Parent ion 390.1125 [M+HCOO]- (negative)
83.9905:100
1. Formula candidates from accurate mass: C17H19N3O3S (-1.2 ppm), C11H20N7O2PS (+1.8 ppm), C9H18ClF2N7O3 (+4.4 ppm), C9H24ClN7OS2 (-8.5 ppm), C12H25ClFN3OS2 (+9.1 ppm); 74 CHNOPSFCl formulas within 10 ppm
2. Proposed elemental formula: C17H19N3O3S
3. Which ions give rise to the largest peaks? 83.9905 C3H2NS-
4. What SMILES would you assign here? COc1ccc(CN2CC(C(=O)NCc3nccs3)CC2=O)cc1
5. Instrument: Bruker timsTOF Pro 2
6. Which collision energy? 60 eV
7. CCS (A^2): 194.8
